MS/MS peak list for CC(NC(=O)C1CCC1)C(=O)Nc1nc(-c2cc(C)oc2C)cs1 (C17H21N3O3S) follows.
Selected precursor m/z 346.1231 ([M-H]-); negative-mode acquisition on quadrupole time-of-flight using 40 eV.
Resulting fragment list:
193.0440 100.0
151.0334 71.5
159.0554 29.0
230.0933 6.7
124.0236 5.2
166.0339 5.1
97.9946 4.6
192.0371 3.3
147.0568 3.2
135.0550 3.0
112.0512 2.9
117.0452 2.9
71.9927 2.5
Collision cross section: 194.5
